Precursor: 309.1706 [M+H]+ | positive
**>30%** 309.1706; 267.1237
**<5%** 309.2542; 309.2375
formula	C18H20N4O
fragments	267.1237 C15H15N4O+
groups	aniline nitrogen; benzene ring; pyridine
smiles	Cc1cc(C)cc(Nc2nc3ccncc3n(C(C)C)c2=O)c1
name	2-[(3,5-DIMETHYLPHENYL)AMINO]-4-(PROPAN-2-YL)-3H,4H-PYRIDO[3,4-B]PYRAZIN-3-ONE
instrument	Orbitrap ID-X
collision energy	20% (normalized)
